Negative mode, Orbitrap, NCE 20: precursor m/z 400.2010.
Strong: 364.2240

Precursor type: [M+Cl]-
What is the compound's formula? C19H31N3O4
Top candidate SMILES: CC1CC(C)(C)CC2(C1)NC(=O)N(CC(=O)NC(C)(CO)C1CC1)C2=O
